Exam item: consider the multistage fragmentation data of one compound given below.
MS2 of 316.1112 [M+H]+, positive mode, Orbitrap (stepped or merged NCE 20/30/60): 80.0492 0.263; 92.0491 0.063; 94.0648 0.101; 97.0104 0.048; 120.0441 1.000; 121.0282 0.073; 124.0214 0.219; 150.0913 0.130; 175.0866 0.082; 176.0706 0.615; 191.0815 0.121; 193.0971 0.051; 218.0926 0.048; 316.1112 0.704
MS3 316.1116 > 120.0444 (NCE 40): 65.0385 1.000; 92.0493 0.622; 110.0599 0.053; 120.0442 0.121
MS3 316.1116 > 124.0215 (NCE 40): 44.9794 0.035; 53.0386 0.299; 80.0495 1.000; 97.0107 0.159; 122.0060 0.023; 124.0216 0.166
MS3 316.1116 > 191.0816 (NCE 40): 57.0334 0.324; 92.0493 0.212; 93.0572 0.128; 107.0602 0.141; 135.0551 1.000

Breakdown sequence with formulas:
C16H18N3O2S+ -(C9H12N2OS)-> C7H6NO+
C16H18N3O2S+ -(C10H12N2O2)-> C6H6NS+
C16H18N3O2S+ -(C6H7NS)-> C10H11N2O2+
1. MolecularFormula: C16H17N3O2S
2. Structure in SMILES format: CCC(=O)Nc1ccc(C(=O)NN=Cc2sccc2C)cc1
3. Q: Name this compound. N-[4-({2-[(3-methyl-2-thienyl)methylene]hydrazino}carbonyl)phenyl]propanamide
